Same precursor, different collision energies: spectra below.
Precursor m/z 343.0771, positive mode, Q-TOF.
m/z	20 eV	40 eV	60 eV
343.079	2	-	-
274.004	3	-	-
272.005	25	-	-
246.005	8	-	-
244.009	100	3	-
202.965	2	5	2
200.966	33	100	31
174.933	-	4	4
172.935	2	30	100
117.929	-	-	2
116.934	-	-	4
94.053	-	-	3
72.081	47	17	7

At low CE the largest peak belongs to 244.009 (C8H11BrN3O+); by high CE, 172.935 (C4H2BrN2O+) is largest.
State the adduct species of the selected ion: [M+H]+. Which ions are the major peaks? 272.005 C9H11BrN3O2+; 244.009 C8H11BrN3O+; 200.966 C6H6BrN2O+; 172.935 C4H2BrN2O+; 72.081 C4H10N+. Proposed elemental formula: C13H19BrN4O2. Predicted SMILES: CCn1ncc(Br)c1C(=O)NC(C)C(=O)N1CCCC1.
